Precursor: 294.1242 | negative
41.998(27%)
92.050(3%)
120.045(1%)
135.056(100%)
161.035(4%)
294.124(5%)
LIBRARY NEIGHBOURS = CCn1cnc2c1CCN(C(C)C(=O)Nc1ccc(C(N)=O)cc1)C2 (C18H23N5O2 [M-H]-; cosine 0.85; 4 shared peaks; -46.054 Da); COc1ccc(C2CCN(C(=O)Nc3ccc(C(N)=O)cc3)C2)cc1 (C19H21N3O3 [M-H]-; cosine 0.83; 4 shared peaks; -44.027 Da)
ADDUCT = [M-H]-
FORMULA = C17H17N3O2
PRECURSOR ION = C17H16N3O2-
GROUPS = amide, urea, benzene ring
SMILES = NC(=O)c1ccc(NC(=O)N2CCc3ccccc3C2)cc1
INSTRUMENT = Orbitrap ID-X
COLLISION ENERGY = NCE 30
